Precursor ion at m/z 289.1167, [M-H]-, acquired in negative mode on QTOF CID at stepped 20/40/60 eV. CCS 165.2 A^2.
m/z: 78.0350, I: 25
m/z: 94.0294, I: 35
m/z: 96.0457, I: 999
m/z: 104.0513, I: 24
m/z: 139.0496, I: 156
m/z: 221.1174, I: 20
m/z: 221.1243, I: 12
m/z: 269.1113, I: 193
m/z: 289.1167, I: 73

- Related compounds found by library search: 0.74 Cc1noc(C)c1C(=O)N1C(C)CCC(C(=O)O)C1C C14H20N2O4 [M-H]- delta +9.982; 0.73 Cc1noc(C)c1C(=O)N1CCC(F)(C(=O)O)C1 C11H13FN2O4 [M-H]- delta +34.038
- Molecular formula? C13H17F3N2O2
- What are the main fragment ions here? 269.1113 C13H15F2N2O2-, 139.0496 C4H6F3N2-, 96.0457 C5H6NO-
- Can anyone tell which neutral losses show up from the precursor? FH (hydrogen fluoride) to 269.1113
- Groups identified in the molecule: urea, furan, trifluoromethyl
- Common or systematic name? 3-[(furan-2-yl)methyl]-1-[3-(trifluoromethyl)cyclohexyl]urea
- Please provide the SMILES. O=C(NCc1ccco1)NC1CCCC(C(F)(F)F)C1
